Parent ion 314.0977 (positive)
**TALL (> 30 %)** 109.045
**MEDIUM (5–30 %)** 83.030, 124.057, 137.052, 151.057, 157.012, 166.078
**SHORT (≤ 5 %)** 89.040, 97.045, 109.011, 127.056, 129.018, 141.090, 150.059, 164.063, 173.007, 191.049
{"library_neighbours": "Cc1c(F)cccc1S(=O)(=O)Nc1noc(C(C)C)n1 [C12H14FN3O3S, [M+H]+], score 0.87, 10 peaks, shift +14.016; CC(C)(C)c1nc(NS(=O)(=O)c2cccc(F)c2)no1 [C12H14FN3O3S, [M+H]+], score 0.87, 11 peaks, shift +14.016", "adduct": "[M+H]+", "neutral_mass": "313.0896", "candidate_formulas": "C14H20NO3PS (+0.9 ppm), C13H16FN3O3S (+2.5 ppm), C10H20NO8P (-7.1 ppm), C13H13F2N3O4 (+9.6 ppm); 53 CHNOPSFCl formulas within 10 ppm", "formula": "C13H16FN3O3S", "fragments": "173.007 C7H6FO2S+; 157.012 C7H6FOS+; 129.018 C6H6FS+; 109.045 C7H6F+", "groups": "sulfonamide; benzene ring; aryl fluoride", "smiles": "Cc1ccc(S(=O)(=O)Nc2noc(C(C)(C)C)n2)cc1F", "instrument": "Bruker timsTOF Pro 2", "collision_energy": "40 eV", "ccs": "170.3"}
